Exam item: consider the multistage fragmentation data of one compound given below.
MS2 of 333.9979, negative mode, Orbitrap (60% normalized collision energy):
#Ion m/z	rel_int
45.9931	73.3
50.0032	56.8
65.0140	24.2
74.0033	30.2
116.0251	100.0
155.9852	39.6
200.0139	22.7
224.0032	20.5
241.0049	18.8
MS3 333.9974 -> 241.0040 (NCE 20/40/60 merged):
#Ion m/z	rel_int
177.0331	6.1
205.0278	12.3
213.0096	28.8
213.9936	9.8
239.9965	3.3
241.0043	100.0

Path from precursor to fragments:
C12H5ClN5O5- -(HN2O4)-> C12H4ClN3O-
How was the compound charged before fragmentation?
[M-H]-
Formula:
C12H6ClN5O5
Any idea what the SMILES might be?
O=[N+]([O-])c1cc(Nc2ccc3nonc3c2[N+](=O)[O-])ccc1Cl
Which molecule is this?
HIF-2alpha-IN-3
